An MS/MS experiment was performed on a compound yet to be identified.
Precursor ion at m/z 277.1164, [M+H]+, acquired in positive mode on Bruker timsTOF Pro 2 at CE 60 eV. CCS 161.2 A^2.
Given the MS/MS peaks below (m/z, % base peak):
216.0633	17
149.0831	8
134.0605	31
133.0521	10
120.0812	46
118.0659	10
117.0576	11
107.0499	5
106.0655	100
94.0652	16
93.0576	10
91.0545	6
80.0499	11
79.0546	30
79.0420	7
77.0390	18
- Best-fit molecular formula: C12H15F3N2O2
- Output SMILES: CCC(Nc1cccc(OCC(F)(F)F)c1)C(N)=O
